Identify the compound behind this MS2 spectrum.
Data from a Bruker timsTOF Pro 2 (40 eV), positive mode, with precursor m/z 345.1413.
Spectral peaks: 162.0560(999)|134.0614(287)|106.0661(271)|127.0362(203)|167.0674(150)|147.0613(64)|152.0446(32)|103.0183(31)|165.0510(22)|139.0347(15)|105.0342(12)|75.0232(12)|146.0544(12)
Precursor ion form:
[M+H]+
Q: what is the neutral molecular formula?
C19H18F2N2O2
Structure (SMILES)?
CNC(=O)c1cccc(C(=O)N2CCCC2c2ccc(F)c(F)c2)c1
